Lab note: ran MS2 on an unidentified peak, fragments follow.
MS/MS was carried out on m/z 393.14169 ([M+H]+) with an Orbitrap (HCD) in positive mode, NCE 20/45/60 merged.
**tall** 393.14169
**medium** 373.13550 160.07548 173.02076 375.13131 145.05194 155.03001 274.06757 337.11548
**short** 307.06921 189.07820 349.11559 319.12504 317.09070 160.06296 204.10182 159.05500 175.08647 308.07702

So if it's [M+H]+, the molecule itself is 393.14169 - 1.0073 = 392.1344 Da.
Even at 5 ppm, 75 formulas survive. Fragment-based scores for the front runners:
C14H21FN4O8 +0.2 ppm, 85%
C20H19F3N2O3 -0.9 ppm, 98%
C15H20ClF3N6O +1.3 ppm, 84%
C15H25FN4O3S2 -2.0 ppm, 91%
C13H19F3N8OS -2.7 ppm, 93%
Scoring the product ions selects C20H19F3N2O3 (mass error -0.9 ppm, RDBE 11).
Which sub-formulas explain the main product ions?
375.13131 C20H18F3N2O2+, loss of water (H2O)
373.13550 C20H19F2N2O3+, loss of hydrogen fluoride (FH)
173.02076 C8H4F3O+, loss of C12H16N2O2
160.07548 C10H10NO+, loss of C10H10F3NO2
145.05194 C9H7NO+, loss of C11H13F3NO2
These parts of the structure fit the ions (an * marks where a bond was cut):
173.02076 *C(=O)c1cccc(C(F)(F)F)c1
Hit: N-[4-methoxy-3-(2-oxopiperidin-1-yl)phenyl]-3-(trifluoromethyl)benzamide, C20H19F3N2O3, c1ccc(C(=O)Nc2ccc(OC)c(N3CCCCC3=O)c2)cc1C(F)(F)F
